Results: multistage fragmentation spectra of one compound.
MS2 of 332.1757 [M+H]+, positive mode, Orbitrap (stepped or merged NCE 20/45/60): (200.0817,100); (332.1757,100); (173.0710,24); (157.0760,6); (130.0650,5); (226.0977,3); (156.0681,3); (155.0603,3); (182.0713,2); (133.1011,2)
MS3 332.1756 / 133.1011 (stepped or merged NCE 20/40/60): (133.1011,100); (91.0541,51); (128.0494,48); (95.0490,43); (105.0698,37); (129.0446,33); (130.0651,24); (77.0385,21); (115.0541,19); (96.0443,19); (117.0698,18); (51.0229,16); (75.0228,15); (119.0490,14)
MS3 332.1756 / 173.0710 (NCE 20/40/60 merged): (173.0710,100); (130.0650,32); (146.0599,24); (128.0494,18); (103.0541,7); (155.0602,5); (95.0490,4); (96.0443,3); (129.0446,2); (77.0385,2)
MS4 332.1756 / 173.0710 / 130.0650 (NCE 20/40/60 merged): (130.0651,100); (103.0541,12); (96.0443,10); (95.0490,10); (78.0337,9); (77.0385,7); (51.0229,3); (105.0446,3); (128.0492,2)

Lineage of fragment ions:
C21H22N3O+, minus C11H9N3O gives C10H13+
formula	C21H21N3O
smiles	Cc1ccc(C(C)NC(=O)c2ccc(-c3cccnc3)nc2)c(C)c1
